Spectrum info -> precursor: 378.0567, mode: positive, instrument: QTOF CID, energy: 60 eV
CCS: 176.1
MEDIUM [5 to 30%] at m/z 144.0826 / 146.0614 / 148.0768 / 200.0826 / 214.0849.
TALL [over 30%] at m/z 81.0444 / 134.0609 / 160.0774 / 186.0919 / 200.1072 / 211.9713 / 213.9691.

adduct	[M+H]+
fragments	211.9713 C8H7BrNO+, 200.1072 C13H14NO+, 160.0774 C10H10NO+
formula	C15H16BrN5O2
smiles	Cc1cc2c(cc1Br)N(C(=O)C1(n3cnnn3)CC1)CC(C)O2
